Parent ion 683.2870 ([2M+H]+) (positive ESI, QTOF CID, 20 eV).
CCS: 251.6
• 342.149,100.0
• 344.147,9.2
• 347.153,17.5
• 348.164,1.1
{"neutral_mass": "341.1409", "formula": "C15H23N3O4S", "rdbe": "6"}
